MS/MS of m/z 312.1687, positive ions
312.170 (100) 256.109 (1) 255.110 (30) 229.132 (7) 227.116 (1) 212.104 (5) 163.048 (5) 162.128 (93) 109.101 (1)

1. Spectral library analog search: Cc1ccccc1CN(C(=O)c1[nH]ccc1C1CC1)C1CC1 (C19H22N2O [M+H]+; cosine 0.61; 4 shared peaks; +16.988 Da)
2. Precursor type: [M+Na]+
3. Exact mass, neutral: 289.1790
4. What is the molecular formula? C16H23N3O2
5. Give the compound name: 1-{2-[(2,5-dimethylphenyl)(ethyl)amino]acetyl}-3-(prop-2-en-1-yl)urea
6. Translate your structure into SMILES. C=CCNC(=O)NC(=O)CN(CC)c1cc(C)ccc1C
7. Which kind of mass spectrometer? Bruker timsTOF Pro 2
8. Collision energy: 20 eV
9. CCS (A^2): 183.3
